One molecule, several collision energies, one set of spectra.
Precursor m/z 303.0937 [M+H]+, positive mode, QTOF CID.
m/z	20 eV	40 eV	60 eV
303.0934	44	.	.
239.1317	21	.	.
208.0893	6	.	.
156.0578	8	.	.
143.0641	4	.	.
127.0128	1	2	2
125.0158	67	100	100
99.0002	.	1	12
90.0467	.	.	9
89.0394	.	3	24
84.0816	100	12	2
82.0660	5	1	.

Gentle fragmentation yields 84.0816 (C5H10N+) as the main ion, while stronger fragmentation makes 125.0158 (C7H6Cl+) the main ion.
Q: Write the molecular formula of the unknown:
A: C13H19ClN2O2S
Q: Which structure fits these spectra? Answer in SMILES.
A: CN(C1CCNCC1)S(=O)(=O)Cc1ccccc1Cl
